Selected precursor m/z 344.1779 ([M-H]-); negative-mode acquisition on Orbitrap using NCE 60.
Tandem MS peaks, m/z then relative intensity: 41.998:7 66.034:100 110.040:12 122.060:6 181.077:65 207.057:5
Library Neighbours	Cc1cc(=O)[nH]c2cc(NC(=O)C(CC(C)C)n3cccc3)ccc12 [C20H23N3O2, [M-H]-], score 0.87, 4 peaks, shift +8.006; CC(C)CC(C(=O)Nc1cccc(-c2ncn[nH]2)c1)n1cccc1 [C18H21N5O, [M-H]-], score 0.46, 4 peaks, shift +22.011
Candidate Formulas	C19H24FN3O2 (-0.2 ppm), C12H24FN9S (-2.2 ppm), C13H30Cl2FN5 (-3.1 ppm), C22H23N3O (+3.1 ppm), C12H21F2N9O (+4.2 ppm); 18 CHNOPSFCl formulas within 5 ppm
Formula	C19H24FN3O2
Fragments	207.057 C13H7N2O-; 66.034 C4H4N-; 41.998 CNO-
Diagnostic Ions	41.998 = cyanate
Name	2-fluoro-N,N-dimethyl-5-{[4-methyl-2-(1H-pyrrol-1-yl)pentanoyl]amino}benzamide
Smiles	CC(C)CC(C(=O)Nc1ccc(F)c(C(=O)N(C)C)c1)n1cccc1
